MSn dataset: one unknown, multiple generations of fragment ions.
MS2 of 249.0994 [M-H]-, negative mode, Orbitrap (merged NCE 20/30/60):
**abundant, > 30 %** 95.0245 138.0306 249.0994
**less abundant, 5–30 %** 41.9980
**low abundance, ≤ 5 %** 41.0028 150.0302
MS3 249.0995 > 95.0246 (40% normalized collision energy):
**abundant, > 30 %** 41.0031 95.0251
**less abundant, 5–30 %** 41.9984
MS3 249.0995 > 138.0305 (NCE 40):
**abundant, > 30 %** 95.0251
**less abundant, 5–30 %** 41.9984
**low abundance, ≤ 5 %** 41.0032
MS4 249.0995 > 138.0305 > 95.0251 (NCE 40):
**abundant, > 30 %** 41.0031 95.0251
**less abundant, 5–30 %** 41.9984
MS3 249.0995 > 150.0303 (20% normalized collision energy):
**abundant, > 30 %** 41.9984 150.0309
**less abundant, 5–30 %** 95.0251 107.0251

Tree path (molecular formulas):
C11H13N4O3- -(C7H10N2O2)-> C4H3N2O-
C11H13N4O3- -(C6H9NO)-> C5H4N3O2- -(CHNO)-> C4H3N2O-
C11H13N4O3- -(C5H9NO)-> C6H4N3O2-
Q: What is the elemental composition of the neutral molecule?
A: C11H14N4O3
Q: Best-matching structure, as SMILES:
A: O=c1cc(C(=O)NCC2CCN(C)C2=O)nc[nH]1
